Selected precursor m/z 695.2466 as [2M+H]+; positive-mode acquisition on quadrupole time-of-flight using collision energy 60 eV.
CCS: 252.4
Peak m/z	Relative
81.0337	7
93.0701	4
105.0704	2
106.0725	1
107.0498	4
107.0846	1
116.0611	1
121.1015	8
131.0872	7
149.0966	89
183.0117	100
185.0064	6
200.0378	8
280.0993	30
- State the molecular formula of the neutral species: C18H21NO4S
- What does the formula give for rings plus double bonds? 9
- Assigned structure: c1cc(C(=O)N2CCC(C)CC2c2ccco2)cc(S(C)(=O)=O)c1
